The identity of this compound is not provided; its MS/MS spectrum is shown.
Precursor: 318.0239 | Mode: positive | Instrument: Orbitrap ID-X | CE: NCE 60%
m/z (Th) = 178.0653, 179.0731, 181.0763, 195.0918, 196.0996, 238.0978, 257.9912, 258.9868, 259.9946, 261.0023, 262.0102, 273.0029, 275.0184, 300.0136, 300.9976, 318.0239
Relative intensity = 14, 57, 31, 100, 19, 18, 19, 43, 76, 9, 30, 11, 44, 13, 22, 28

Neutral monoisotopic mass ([M+H]+): 318.0239 - 1.0073 = 317.0166 Da
The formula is C14H12BrN3O (+0.8 ppm, RDBE 10).
Formulas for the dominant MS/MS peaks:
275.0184 C13H12BrN2+, loss of isocyanic acid (CHNO)
262.0102 C12H11BrN2+, loss of C2H2NO
259.9946 C12H9BrN2+, loss of C2H4NO
258.9868 C12H8BrN2+, loss of C2H5NO
195.0918 C13H11N2+, loss of CH2BrNO
181.0763 C12H9N2+, loss of C2H4BrNO
179.0731 C13H9N+, loss of CH4BrN2O
Correct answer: Nc1ncc(Br)cc1-c1ccc2c(c1)CCNC2=O with formula C14H12BrN3O
